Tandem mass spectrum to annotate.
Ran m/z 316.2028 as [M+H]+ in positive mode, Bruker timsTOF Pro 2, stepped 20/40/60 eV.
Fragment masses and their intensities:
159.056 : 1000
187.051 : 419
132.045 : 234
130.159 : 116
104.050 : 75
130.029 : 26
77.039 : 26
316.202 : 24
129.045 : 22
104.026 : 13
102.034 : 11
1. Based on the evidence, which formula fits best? C18H25N3O2
2. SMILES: C(C)(C)CN(CC(C)C)C(=O)Cn1ncc2ccccc2c1=O
